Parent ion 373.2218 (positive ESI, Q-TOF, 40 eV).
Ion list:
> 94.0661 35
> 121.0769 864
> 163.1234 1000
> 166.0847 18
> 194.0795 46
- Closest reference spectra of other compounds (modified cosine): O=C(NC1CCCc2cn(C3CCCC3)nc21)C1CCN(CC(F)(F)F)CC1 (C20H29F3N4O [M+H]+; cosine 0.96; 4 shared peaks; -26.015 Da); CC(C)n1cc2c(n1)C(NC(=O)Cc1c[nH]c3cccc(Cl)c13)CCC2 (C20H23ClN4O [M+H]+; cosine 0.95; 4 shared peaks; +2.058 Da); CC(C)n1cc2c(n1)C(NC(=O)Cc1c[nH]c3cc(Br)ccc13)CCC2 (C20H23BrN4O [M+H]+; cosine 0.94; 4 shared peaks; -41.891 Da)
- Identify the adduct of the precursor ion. [M+H]+
- Mass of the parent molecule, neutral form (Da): 372.2137
- Candidate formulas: C17H34F2O4S (-0.2 ppm), C18H27F3N4O (+2.2 ppm), C12H30ClFN8O2 (-5.1 ppm), C18H32F4OS (+9.5 ppm); 50 CHNOPSFCl formulas within 10 ppm
- MolecularFormula: C18H27F3N4O
- Can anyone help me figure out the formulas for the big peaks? 194.0795 C8H11F3NO+, 163.1234 C10H15N2+
- What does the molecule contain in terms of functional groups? amide, tertiary amine, piperidine, pyrazole, trifluoromethyl
- Which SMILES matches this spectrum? CC(C)n1cc2c(n1)C(NC(=O)C1CCN(CC(F)(F)F)CC1)CCC2
- What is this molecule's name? N-[2-(propan-2-yl)-4,5,6,7-tetrahydro-2H-indazol-7-yl]-1-(2,2,2-trifluoroethyl)piperidine-4-carboxamide
